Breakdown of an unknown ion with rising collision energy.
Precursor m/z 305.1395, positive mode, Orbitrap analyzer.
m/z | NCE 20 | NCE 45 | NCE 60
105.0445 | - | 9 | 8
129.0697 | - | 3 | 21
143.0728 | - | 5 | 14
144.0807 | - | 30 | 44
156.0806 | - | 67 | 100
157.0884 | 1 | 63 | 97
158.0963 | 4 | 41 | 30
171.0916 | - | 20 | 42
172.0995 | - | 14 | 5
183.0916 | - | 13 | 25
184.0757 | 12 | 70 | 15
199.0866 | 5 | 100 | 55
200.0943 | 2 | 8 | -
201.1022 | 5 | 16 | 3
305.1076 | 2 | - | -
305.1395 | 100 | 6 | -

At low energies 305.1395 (C18H17N4O+) dominates the spectrum; 156.0806 (C11H10N+) does so at high energies.
Q: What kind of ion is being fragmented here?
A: [M+H]+
Q: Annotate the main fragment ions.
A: 201.1022 C12H13N2O+, 199.0866 C12H11N2O+, 184.0757 C12H10NO+, 183.0916 C12H11N2+, 172.0995 C11H12N2+, 171.0916 C11H11N2+, 158.0963 C11H12N+, 157.0884 C11H11N+
Q: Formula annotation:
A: C18H16N4O
Q: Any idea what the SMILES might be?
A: c1ccc(C=NNC(=O)c2cc3cc(C)ccc3nc2C)cn1
